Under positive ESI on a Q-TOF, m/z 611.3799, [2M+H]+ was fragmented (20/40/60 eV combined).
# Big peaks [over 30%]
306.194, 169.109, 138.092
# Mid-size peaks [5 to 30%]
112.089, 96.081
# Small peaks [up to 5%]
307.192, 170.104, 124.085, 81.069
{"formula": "C15H23N5O2", "smiles": "CCC(NCC(=O)Nc1c(C)n[nH]c1C)c1c(C)noc1C"}
